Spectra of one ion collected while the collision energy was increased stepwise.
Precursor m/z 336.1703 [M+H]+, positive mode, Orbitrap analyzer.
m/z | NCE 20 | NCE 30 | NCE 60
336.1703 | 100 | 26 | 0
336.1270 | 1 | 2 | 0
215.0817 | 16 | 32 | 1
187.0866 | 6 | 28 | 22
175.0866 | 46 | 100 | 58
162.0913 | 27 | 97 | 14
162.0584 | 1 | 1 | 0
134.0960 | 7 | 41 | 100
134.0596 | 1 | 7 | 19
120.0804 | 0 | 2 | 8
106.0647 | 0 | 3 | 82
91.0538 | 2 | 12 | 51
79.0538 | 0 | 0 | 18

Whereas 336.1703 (C20H22N3O2+) is the most intense fragment under gentle conditions, 134.0960 (C9H12N+) prevails under harsh ones.
Neutral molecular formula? C20H21N3O2. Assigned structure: CCc1nc(OCC(=O)N(CC)c2ccccc2)c2ccccc2n1.
